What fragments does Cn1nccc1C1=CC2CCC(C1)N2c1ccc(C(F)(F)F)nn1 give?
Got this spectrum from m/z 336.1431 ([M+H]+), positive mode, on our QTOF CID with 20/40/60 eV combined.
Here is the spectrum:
{"peaks": [[91.0547, 21, "C7H7+"], [95.0610, 19], [131.0690, 9], [132.0732, 10], [158.0840, 8], [173.1080, 86, "C11H13N2+"], [214.0593, 9, "C9H7F3N3+"], [336.1441, 100, "C16H17F3N5+"]]}
Ion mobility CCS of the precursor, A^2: 177.1
